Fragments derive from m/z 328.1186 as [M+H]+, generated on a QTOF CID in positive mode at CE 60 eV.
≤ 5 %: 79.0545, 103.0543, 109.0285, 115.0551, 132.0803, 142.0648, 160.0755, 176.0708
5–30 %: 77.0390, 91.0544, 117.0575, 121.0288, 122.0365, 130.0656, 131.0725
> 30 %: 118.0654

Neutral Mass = 327.1107
Precursor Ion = C18H18NO5+
Fragments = 130.0656 C9H8N+; 122.0365 C7H6O2+; 118.0654 C8H8N+
Diagnostic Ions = 91.0544 = benzyl/tropylium, 77.0390 = phenyl
Formula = C18H17NO5
Rdbe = 11
Groups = carboxylic acid; amide; methoxy; benzene ring
Smiles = COc1ccccc1OCC(=O)N1CC(C(=O)O)c2ccccc21
